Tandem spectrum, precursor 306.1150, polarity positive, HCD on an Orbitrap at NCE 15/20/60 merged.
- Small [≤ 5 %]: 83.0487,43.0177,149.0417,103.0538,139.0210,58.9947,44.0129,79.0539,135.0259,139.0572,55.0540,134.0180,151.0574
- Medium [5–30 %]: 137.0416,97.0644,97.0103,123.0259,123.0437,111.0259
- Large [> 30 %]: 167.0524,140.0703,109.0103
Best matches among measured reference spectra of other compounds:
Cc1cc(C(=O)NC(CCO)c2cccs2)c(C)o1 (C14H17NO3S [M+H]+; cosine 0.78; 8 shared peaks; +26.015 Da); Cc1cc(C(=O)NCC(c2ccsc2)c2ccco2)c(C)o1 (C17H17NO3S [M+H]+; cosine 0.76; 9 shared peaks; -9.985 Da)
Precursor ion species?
[M+H]+
What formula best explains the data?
C16H19NO3S
Structure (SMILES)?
Cc1cc(C(=O)NC2(c3cccs3)CCOCC2)c(C)o1
